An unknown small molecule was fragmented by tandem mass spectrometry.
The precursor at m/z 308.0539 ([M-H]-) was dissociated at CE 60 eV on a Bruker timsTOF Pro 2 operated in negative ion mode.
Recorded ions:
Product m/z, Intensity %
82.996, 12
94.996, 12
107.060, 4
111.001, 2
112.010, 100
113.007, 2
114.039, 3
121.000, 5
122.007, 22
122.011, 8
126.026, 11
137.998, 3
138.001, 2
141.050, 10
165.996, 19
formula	C13H15N3O2S2
groups	amide; thiophene; thiazole
smiles	N(C(=O)CNC(=O)c1ccsc1)c1nc(CC)c(C)s1
